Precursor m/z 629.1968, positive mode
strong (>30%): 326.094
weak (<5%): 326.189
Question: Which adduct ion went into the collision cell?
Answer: [2M+Na]+
Question: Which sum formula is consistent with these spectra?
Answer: C15H17N3O2S
Question: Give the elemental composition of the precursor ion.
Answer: C30H34N6NaO4S2+
Question: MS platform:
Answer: Bruker timsTOF Pro 2
Question: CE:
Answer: 20 eV
Question: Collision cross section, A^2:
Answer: 250.4
